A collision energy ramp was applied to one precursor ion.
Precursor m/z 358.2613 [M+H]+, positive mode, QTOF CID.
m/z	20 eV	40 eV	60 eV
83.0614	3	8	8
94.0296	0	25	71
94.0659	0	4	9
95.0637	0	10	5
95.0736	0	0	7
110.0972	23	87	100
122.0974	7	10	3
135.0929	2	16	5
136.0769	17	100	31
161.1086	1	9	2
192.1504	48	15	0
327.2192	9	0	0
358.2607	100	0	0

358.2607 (C20H32N5O+) dominates at low energy and 110.0972 (C7H12N+) at high energy.
Q: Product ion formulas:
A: 192.1504 C11H18N3+; 136.0769 C8H10NO+; 135.0929 C8H11N2+; 122.0974 C8H12N+; 110.0972 C7H12N+; 94.0296 C5H4NO+
Q: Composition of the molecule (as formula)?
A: C20H31N5O
Q: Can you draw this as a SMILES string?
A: CC(C)n1cccc1C(=O)N(C)CC1CCCN(C)C1c1cncn1C
